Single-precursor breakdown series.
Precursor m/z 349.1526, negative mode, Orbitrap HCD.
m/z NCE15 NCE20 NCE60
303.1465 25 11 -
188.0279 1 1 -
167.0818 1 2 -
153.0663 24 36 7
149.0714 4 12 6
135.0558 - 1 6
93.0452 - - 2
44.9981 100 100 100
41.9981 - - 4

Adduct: [M+HCOO]-
Fragments: 303.1465 C15H19N4O3-; 153.0663 C7H9N2O2-; 149.0714 C8H9N2O-
Formula: C15H20N4O3
Smiles: NC(=O)C1CCCCN1C(=O)Cn1cnc2c(c1=O)CCC2
